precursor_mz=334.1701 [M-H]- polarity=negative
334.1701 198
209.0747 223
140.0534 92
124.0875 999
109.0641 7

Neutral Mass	335.1780
Candidate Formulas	C15H27ClFN3O2 (-0.6 ppm), C16H25N5OS (-1.8 ppm), C10H24F3N5O4 (-2.0 ppm), C17H26N3O2P (+3.3 ppm); 13 CHNOPSFCl formulas within 5 ppm
Formula	C16H25N5OS
Smiles	CCc1cc(NC(=O)NC(C)c2nc(C(C)(C)C)cs2)n(C)n1
Instrument	Orbitrap ID-X
Collision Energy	NCE 20
